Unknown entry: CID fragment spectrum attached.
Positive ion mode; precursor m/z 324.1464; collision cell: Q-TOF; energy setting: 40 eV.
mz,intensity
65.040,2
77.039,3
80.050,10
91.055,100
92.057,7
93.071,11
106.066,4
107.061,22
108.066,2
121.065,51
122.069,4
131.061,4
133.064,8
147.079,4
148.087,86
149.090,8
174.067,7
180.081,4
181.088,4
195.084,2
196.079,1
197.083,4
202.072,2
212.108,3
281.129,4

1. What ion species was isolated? [M+H]+
2. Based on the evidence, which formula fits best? C17H17N5O2
3. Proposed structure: COc1ccccc1CC(=O)Nc1cccc(-n2nnnc2C)c1
